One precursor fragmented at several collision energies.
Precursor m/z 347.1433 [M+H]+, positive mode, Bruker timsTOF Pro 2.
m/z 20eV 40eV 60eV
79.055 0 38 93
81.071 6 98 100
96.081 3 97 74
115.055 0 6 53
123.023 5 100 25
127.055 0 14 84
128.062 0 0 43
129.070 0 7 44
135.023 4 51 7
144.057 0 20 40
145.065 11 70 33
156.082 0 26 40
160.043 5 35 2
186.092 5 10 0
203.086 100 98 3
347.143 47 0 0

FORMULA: C18H22N2O3S
SMILES: O=S(=O)(NCCOc1cccc2ccccc12)N1CC2CCC1C2
